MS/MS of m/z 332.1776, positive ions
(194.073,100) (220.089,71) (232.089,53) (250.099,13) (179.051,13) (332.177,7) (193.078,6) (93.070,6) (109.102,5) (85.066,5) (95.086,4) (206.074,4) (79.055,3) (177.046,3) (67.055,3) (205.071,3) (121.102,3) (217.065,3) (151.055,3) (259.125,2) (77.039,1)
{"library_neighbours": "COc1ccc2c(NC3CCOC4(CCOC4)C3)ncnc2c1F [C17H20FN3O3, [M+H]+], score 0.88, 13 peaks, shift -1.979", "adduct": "[M+H]+", "candidate_formulas": "C18H22FN3O2 (+2.2 ppm), C13H28F2NO4P (-6.3 ppm), C13H25N5O3S (+7.6 ppm); 36 CHNOPSFCl formulas within 10 ppm", "formula": "C18H22FN3O2", "groups": "methoxy; benzene ring; pyrimidine; aryl fluoride", "smiles": "COc1ccc2c(NC3CCOC4(CCCC4)C3)ncnc2c1F", "name": "8-fluoro-7-methoxy-N-{6-oxaspiro[4.5]decan-9-yl}quinazolin-4-amine", "instrument": "Bruker timsTOF Pro 2", "collision_energy": "40 eV", "ccs": "181.4"}
